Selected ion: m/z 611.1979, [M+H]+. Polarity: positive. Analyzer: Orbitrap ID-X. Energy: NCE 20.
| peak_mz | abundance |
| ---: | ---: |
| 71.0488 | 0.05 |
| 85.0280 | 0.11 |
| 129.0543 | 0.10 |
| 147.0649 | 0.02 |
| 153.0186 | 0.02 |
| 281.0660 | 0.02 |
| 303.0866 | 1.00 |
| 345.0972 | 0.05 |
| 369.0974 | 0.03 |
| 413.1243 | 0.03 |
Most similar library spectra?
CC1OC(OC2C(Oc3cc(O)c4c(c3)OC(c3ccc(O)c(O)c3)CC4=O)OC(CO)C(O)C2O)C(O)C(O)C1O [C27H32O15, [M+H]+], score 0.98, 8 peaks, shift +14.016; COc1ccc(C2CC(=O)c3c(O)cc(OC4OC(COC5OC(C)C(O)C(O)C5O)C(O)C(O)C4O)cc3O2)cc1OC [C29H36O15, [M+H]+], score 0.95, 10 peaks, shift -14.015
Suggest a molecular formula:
C28H34O15
Proposed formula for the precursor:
C28H35O15+
Molecule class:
Flavonoids / Flavonoid glycosides
Biosynthetic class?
Shikimates and Phenylpropanoids; Flavonoids
Tentative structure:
c1(O)cc(OC2OC(CO)C(O)C(O)C2OC2OC(C)C(O)C(O)C2O)cc2c1C(=O)CC(c1ccc(OC)c(O)c1)O2
Annotated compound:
Neohesperidin
From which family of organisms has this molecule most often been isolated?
Rutaceae
